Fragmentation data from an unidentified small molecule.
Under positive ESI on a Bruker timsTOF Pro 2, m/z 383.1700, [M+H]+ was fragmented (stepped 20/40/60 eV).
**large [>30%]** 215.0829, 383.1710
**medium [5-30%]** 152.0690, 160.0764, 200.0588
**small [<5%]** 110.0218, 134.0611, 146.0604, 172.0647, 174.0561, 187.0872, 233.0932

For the [M+H]+ case the neutral comes to 383.1700 - 1.0073 = 382.1627 Da.
Accurate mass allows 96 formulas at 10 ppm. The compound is C18H21F3N4O2 (+2.8 ppm, 9 rings plus double bonds).
The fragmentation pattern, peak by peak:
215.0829 C12H11N2O2+, loss of C6H11F3N2
152.0690 C6H9F3N+, loss of C12H13N3O2
Annotated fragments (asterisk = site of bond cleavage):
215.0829 *C(=O)c1nc(-c2cccc(OC)c2)[nH]c1C
152.0690 *C1CCN(CC(F)(F)F)C1
Answer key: 2-(3-methoxyphenyl)-5-methyl-N-[1-(2,2,2-trifluoroethyl)pyrrolidin-3-yl]-1H-imidazole-4-carboxamide (C18H21F3N4O2); SMILES c1ccc(-c2nc(C(=O)NC3CCN(CC(F)(F)F)C3)c(C)[nH]2)cc1OC
